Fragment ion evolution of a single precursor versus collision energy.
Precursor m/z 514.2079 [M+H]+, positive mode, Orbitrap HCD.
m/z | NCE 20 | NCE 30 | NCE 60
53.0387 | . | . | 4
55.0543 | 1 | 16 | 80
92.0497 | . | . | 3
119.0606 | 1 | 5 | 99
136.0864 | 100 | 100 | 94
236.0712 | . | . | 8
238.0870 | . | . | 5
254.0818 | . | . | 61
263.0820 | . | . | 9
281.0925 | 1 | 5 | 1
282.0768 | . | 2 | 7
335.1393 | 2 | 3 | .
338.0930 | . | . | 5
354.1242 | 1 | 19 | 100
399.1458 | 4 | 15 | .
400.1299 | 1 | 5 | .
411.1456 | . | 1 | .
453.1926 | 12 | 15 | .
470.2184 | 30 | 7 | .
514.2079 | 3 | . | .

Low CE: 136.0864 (C7H10N3+) most intense. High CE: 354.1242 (C22H16N3O2+) most intense.
Q: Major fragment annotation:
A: 470.2184 C27H28N5O3+; 453.1926 C27H25N4O3+; 399.1458 C23H19N4O3+; 354.1242 C22H16N3O2+; 254.0818 C15H12NO3+; 136.0864 C7H10N3+; 119.0606 C7H7N2+; 55.0543 C4H7+
Q: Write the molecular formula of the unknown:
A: C28H27N5O5
Q: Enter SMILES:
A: O(C)c1cc(-c2ccc(C(=O)NCC3CC3)nc2C(=O)O)c(C(=O)Nc2ccc(C(=N)N)cc2)cc1C=C
Q: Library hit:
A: Avoralstat
